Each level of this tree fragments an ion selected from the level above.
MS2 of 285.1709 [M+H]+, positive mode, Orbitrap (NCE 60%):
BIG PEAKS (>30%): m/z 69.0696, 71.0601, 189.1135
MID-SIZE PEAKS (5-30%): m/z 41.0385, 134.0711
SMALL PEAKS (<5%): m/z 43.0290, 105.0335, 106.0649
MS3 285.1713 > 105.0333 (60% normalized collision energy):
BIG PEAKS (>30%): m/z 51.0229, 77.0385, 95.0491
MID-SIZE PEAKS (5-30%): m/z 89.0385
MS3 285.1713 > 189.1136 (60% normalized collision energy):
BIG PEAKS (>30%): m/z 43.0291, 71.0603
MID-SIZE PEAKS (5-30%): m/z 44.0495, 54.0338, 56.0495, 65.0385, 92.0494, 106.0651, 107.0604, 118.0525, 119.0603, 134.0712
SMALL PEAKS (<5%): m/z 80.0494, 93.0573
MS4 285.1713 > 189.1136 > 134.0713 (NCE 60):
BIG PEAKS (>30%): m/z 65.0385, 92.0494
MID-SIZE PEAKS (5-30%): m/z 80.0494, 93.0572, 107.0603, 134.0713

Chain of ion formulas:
C16H21N4O+ -(C9H16N4)-> C7H5O+
C16H21N4O+ -(C6H8O)-> C10H13N4+ -(C3H5N)-> C7H8N3+
- Neutral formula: C16H20N4O
- Deduced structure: CCc1nc(-c2ccccc2NC(=O)C2CCCC2)n[nH]1
